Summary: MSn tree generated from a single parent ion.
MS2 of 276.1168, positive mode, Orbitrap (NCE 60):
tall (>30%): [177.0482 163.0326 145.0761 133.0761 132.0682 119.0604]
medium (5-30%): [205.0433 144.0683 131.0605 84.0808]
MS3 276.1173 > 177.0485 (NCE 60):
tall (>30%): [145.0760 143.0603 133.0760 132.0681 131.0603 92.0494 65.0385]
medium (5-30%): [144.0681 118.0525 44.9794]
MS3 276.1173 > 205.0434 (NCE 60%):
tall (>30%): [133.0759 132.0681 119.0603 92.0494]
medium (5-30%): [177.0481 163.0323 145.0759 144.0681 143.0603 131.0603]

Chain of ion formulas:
C14H18N3OS+ -(C5H9NO)-> C9H9N2S+
C14H18N3OS+ -(C4H9N)-> C10H9N2OS+
ADDUCT	[M+H]+
FORMULA	C14H17N3OS
SMILES	CC1CN(C(=O)CSc2nc3ccccc3n2C)C1
